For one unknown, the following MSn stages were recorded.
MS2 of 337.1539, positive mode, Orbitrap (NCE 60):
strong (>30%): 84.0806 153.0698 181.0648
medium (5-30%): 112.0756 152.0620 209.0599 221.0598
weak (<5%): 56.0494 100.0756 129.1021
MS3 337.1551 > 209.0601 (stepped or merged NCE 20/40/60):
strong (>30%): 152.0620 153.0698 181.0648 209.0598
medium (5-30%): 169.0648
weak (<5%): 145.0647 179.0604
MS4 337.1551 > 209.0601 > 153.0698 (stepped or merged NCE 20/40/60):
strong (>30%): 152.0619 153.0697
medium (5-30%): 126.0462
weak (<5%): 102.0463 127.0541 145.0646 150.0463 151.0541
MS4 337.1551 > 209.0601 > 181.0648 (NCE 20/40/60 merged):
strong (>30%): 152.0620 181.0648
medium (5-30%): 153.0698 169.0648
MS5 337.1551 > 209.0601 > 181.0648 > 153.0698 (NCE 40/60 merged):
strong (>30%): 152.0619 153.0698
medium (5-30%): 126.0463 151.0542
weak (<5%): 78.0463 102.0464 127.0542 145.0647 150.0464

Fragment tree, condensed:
C20H21N2O3+ -(C6H12N2O)-> C14H9O2+ -(C2O2)-> C12H9+
C20H21N2O3+ -(C6H12N2O)-> C14H9O2+ -(CO)-> C13H9O+ -(CO)-> C12H9+
What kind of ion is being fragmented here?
[M+H]+
Suggest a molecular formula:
C20H20N2O3
Annotation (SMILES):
NC(=O)C1CCCN(C(=O)Cc2cc3c(ccc4ccccc43)o2)C1
